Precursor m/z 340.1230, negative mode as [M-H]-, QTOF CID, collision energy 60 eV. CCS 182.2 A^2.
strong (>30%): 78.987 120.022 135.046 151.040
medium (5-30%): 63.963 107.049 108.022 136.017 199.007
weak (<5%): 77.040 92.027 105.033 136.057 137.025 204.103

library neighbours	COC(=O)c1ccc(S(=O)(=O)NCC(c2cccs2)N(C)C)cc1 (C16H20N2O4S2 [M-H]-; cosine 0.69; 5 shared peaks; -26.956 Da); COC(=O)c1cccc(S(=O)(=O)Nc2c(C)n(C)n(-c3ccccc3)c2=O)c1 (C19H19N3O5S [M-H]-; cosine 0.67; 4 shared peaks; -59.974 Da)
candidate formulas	C12H19F4N5S (+1.6 ppm), C16H23NO5S (+1.7 ppm), C17H24FNOS2 (+5.7 ppm), C14H17F6N3 (-7.0 ppm); 53 CHNOPSFCl formulas within 10 ppm
formula	C16H23NO5S
fragments	199.007 C8H7O4S-, 135.046 C8H7O2-, 107.049 C7H7O-, 78.987 CH3O2S-, 63.963 O2S-
rdbe	6
smiles	COc1cc(C)c(S(=O)(=O)CC(=O)NC2CCCC2)cc1OC
